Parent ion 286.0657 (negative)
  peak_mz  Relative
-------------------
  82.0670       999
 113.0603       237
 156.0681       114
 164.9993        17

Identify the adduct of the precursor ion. [M-H]-. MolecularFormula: C13H15ClFNO3. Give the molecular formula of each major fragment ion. 156.0681 C7H10NO3-; 113.0603 C6H9O2-; 82.0670 C5H8N-. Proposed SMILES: C(=O)(NC(CC(C)C)C(=O)O)c1c(F)cccc1Cl. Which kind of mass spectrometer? Bruker timsTOF Pro 2. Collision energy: 40 eV. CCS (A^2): 166.7.
